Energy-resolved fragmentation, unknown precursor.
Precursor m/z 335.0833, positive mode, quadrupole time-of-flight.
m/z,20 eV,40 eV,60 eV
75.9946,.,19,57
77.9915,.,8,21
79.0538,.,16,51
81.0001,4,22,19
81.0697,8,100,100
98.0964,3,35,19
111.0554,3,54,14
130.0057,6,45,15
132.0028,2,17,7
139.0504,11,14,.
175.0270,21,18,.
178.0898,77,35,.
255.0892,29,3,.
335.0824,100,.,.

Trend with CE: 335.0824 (C13H20ClN2O4S+) dominant early, 81.0697 (C6H9+) dominant late.
Q: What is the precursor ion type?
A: [M+H]+
Q: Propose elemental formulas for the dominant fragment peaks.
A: 255.0892 C12H16ClN2O2+, 178.0898 C7H16NO2S+, 175.0270 C6H8ClN2O2+, 139.0504 C6H7N2O2+, 130.0057 C5H5ClNO+, 111.0554 C5H7N2O+, 98.0964 C6H12N+, 81.0697 C6H9+
Q: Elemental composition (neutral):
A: C13H19ClN2O4S
Q: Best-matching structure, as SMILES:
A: Cc1noc(Cl)c1CC(=O)NC1CCCC(S(C)(=O)=O)C1
